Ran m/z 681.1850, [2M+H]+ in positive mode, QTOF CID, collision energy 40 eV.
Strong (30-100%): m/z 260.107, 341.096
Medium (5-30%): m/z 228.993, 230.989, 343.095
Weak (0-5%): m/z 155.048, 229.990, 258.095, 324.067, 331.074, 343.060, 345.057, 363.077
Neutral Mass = 340.0882
Formula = C18H16N2O3S
Precursor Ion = C36H33N4O6S2+
Fragments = 260.107 C18H14NO+
Groups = amide; sulfonamide; benzene ring
Smiles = Cc1ccc(NC(=O)c2ccc3ccccc3c2)cc1S(N)(=O)=O
